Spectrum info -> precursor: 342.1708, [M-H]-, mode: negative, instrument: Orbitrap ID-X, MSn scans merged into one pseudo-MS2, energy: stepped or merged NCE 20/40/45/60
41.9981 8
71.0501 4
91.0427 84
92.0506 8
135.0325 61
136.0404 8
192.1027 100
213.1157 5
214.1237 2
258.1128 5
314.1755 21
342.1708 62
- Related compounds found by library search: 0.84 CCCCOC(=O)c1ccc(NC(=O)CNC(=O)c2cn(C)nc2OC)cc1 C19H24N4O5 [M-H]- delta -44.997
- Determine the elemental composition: C20H25NO4
- Write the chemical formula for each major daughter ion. 314.1755 C19H24NO3-; 213.1157 C14H15NO-; 192.1027 C11H14NO2-; 136.0404 C7H6NO2-; 135.0325 C7H5NO2-; 92.0506 C6H6N-; 91.0427 C6H5N-; 41.9981 CNO-
- Name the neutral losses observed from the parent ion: CO (carbon monoxide) to 314.1755
- Which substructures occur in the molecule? ester, imide, benzene ring
- Compound: butyl 4-(5-methyl-1,3-dioxooctahydro-2H-isoindol-2-yl)benzoate
- SMILES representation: CCCCOC(=O)c1ccc(N2C(=O)C3CCC(C)CC3C2=O)cc1
